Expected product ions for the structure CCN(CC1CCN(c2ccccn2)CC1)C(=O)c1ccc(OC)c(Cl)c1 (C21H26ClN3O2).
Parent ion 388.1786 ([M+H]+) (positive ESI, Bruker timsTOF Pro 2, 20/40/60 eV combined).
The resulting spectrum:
+++ (>30%)	169.0063 [C8H6ClO2+],388.1809 [C21H27ClN3O2+]
++ (5-30%)	111.0002 [C6H4Cl+],125.9873,141.0108 [C7H6ClO+],175.1241
+ (<5%)	77.0392 [C6H5+],107.0612 [C6H7N2+]
